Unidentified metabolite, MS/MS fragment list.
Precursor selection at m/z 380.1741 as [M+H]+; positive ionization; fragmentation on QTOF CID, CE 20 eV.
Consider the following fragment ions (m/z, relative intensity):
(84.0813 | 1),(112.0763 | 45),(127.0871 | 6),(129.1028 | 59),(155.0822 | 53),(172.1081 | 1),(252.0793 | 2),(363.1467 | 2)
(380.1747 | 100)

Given [M+H]+, one obtains M = 380.1741 - 1.0073 = 379.1668 Da.
80 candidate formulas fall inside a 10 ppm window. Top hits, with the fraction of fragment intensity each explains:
C14H23F2N5O5 +0.3 ppm, 98%
C19H26ClN3O3 +1.5 ppm, 99%
C18H26N3O4P +1.9 ppm, 100%
C17H22FN5O4 +3.3 ppm, 100%
C13H27ClN7O2P +4.2 ppm, 99%
The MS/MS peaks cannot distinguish C19H26ClN3O3 from C18H26N3O4P. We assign C19H26ClN3O3 (+1.5 ppm error, RDBE 8).
Key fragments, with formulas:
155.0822 C7H11N2O2+, loss of C12H16ClNO
129.1028 C6H13N2O+, loss of C13H14ClNO2
127.0871 C6H11N2O+, loss of C13H16ClNO2
112.0763 C6H10NO+, loss of C13H17ClN2O2
Here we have N1-{[4-(3-chlorophenyl)oxan-4-yl]methyl}piperidine-1,4-dicarboxamide, C19H26ClN3O3, whose SMILES is NC(=O)C1CCN(C(=O)NCC2(c3cccc(Cl)c3)CCOCC2)CC1.
